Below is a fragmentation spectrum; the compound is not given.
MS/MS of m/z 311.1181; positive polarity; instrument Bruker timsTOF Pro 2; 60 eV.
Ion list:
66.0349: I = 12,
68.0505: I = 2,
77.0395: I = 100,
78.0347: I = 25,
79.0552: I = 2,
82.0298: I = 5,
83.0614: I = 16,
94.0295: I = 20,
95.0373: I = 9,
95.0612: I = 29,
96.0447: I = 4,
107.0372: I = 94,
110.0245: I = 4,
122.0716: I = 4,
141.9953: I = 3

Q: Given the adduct [M+H]+, what is the neutral mass? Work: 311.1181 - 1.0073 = 310.1108 Da.
Entry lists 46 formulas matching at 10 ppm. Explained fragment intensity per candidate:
C13H18N4O3S +2.8 ppm, 100%
C10H16F2N4O5 +6.3 ppm, 100%
C15H16F2N2O3 -6.7 ppm, 100%
Product-ion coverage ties C13H18N4O3S with C10H16F2N4O5; formula assigned as C13H18N4O3S (+2.8 ppm, RDBE 7).
Subformula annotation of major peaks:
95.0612 C5H7N2+, loss of C8H12N2O3S
94.0295 C5H4NO+, loss of C8H15N3O2S
83.0614 C4H7N2+, loss of C9H12N2O3S
78.0347 C5H4N+, loss of C8H15N3O3S
66.0349 C4H4N+, loss of C9H15N3O3S
Substructure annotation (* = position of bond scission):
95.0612 *Cn1cc(C)cn1
94.0295 *Oc1ccc(*)cn1
83.0614 *n1cc(C)cn1
78.0347 *c1ccc(*)nc1
On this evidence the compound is 6-ethoxy-N-[2-(4-methyl-1H-pyrazol-1-yl)ethyl]pyridine-3-sulfonamide (C13H18N4O3S), SMILES CCOc1ccc(S(=O)(=O)NCCn2cc(C)cn2)cn1.
